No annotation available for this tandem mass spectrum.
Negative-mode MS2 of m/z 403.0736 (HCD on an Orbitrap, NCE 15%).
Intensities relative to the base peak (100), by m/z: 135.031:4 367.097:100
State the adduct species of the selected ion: [M+Cl]-. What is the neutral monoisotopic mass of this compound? 368.1040. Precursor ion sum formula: C19H17Cl2N4O2-. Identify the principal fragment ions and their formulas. 367.097 C19H16ClN4O2-. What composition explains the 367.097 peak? C19H16ClN4O2-. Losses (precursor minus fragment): ClH (hydrogen chloride) to 367.097. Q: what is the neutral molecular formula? C19H17ClN4O2. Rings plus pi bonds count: 13. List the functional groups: amide, benzene ring, pyrazole, aryl chloride. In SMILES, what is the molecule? O=C(N)CC(NC(=O)c1cn[nH]c1-c1ccccc1Cl)c1ccccc1.
